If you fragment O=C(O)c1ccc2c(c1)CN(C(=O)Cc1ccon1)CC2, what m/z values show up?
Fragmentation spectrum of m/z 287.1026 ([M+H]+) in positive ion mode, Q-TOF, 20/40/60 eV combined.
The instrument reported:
82.0294 25
91.0551 5
103.0547 4
105.0705 3
110.0243 6
115.0548 13
117.0704 11
119.0735 3
131.0498 9
142.0656 6
143.0497 3
149.0601 6
160.0762 21
178.0867 100
269.0925 68
287.1034 46
